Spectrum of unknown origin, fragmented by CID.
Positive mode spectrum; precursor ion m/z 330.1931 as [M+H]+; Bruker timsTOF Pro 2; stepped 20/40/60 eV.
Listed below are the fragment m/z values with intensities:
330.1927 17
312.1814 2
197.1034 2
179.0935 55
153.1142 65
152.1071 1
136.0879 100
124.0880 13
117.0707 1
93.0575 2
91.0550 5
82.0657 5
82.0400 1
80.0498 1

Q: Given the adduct [M+H]+, what is the neutral mass? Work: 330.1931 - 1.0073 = 329.1858 Da.
Only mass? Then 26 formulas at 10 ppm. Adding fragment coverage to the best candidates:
C14H24FN5O3 -1.5 ppm, 100%
C17H23N5O2 +2.0 ppm, 100%
C15H28N3O3P -3.1 ppm, 100%
C12H24ClN9 +4.6 ppm, 99%
C16H27NO6 +6.0 ppm, 99%
Fragment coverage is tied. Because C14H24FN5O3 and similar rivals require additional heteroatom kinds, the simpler C17H23N5O2 is chosen (+2.0 ppm; RDBE 9).
Explained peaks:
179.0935 C8H11N4O+, loss of C9H13NO
153.1142 C7H13N4+, loss of C10H11NO2
136.0879 C7H10N3+, loss of C10H14N2O2
124.0880 C6H10N3+, loss of C11H14N2O2
91.0550 C7H7+, loss of C10H17N5O2; benzyl/tropylium
Cleavage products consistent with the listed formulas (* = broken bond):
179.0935 *C(=O)NCc1nnc2n1CCCC2
153.1142 *NCc1nnc2n1CCCC2
136.0879 *Cc1nnc2n1CCCC2
124.0880 *c1nnc2n1CCCC2
Formula C17H23N5O2 - structure O=C(NCc1nnc2n1CCCC2)NC(CO)Cc1ccccc1.
